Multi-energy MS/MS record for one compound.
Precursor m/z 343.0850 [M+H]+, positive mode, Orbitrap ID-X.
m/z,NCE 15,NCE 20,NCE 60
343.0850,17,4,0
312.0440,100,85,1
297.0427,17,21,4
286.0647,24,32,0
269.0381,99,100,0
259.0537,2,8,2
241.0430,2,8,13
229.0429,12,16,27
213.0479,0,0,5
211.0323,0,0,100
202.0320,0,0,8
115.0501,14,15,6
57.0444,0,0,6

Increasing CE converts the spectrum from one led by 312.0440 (C15H10N3O3S+) to one led by 211.0323 (C12H7N2S+).
Main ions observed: 312.0440 C15H10N3O3S+, 286.0647 C14H12N3O2S+, 269.0381 C14H9N2O2S+, 241.0430 C13H9N2OS+, 229.0429 C12H9N2OS+, 211.0323 C12H7N2S+, 115.0501 C4H7N2O2+. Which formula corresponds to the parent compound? C16H14N4O3S. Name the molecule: N-(methylcarbamoyl)-2-(4-oxo-6-phenylthieno[2,3-d]pyrimidin-3-yl)acetamide. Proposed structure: CNC(=O)NC(=O)Cn1cnc2sc(-c3ccccc3)cc2c1=O.
